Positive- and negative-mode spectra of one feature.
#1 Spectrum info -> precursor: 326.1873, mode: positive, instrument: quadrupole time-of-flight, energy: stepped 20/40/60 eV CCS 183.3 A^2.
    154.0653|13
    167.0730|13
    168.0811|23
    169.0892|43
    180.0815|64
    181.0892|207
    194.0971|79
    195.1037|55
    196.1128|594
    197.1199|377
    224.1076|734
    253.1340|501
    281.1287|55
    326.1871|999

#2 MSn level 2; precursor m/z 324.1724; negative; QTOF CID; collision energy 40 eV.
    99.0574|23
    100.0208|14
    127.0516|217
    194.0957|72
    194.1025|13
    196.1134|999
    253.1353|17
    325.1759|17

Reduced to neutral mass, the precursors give 325.1800 from 326.1873 as [M+H]+; 325.1797 from 324.1724 as [M-H]-.
formula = C19H23N3O2
fragments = from the [M-H]- precursor, 196.1134 C14H14N-, 194.0957 C14H12N-, 127.0516 C5H7N2O2-
smiles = c12ccc(C)cc1c(C(=O)NCC(=O)NCC)c1c(n2)CCCC1
